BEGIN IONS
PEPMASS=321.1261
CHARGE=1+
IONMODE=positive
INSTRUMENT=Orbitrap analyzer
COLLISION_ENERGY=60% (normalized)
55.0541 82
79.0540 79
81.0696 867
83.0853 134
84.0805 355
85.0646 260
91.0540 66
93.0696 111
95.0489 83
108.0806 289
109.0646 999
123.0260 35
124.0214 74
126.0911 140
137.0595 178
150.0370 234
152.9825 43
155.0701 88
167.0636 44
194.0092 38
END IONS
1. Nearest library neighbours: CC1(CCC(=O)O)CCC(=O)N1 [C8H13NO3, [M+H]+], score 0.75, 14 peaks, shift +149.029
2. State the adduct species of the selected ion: [M+H]+
3. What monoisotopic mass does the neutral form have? 320.1195
4. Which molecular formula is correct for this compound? C16H20N2O3S
5. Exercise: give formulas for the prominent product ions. 109.0646 C7H9O+, 108.0806 C7H10N+, 81.0696 C6H9+
6. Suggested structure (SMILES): Cc1cccc(NC(=S)NC(=O)CC2CC(C)(C)OC2=O)c1
